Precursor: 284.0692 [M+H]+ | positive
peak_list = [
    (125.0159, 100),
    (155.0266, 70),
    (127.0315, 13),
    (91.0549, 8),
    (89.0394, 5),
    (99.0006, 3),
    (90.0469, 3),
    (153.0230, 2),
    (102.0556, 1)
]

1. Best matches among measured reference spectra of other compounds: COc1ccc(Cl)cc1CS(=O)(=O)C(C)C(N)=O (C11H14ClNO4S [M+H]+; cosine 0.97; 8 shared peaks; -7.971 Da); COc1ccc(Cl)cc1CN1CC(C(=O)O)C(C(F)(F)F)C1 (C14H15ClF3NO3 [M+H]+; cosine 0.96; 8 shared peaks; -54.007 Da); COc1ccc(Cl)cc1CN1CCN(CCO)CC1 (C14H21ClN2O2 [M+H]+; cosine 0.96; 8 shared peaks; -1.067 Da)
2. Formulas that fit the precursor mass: C14H9F4NO (-0.4 ppm), C6H13F4N3O3S (+1.9 ppm), C11H13N3O4S (-2.7 ppm), C13H14ClNO4 (+2.8 ppm), C12H9N7S (-7.4 ppm); 39 CHNOPSFCl formulas within 10 ppm
3. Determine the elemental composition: C13H14ClNO4
4. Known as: 1-[2-(5-chloro-2-methoxyphenyl)acetamido]cyclopropane-1-carboxylic acid
5. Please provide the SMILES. COc1ccc(Cl)cc1CC(=O)NC1(C(=O)O)CC1
6. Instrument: Bruker timsTOF Pro 2
7. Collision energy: 40 eV
8. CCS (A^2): 162.4
